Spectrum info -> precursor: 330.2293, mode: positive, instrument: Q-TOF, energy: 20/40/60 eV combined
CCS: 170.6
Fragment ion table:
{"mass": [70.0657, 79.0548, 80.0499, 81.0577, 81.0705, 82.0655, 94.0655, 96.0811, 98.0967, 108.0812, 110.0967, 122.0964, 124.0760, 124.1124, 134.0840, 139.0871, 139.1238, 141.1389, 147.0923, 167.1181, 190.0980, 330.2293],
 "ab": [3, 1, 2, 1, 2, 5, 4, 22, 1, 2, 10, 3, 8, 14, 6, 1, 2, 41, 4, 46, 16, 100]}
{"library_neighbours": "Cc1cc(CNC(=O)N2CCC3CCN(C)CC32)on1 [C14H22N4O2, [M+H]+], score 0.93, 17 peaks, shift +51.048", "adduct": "[M+H]+", "candidate_formulas": "C10H29ClFN9 (+0.5 ppm), C18H27N5O (+1.4 ppm), C15H28FN5O2 (-2.1 ppm), C17H32ClN3O (-4.2 ppm), C18H32FNOS (+9.6 ppm); 11 CHNOPSFCl formulas within 10 ppm", "formula": "C18H27N5O", "smiles": "C12CN(C)CCC1CCN2C(=O)NCCc1cnc(C2CC2)nc1"}
